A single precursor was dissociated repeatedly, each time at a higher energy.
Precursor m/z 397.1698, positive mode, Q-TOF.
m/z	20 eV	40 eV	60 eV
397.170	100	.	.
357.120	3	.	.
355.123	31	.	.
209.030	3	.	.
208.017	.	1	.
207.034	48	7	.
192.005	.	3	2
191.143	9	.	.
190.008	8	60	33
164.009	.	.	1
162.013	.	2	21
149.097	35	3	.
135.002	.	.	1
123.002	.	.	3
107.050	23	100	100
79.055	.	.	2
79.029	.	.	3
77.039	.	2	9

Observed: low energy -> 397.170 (C21H25N4O2S+) base peak; high energy -> 107.050 (C7H7O+) base peak.
Q: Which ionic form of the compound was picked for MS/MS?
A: [M+H]+
Q: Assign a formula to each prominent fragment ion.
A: 355.123 C18H19N4O2S+; 207.034 C8H7N4OS+; 190.008 C8H4N3OS+; 162.013 C7H4N3S+; 149.097 C10H13O+; 107.050 C7H7O+
Q: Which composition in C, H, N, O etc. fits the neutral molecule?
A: C21H24N4O2S
Q: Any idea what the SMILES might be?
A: CC(CCc1ccc(OC(C)C)cc1)NC(=O)c1csc(-c2ncccn2)n1
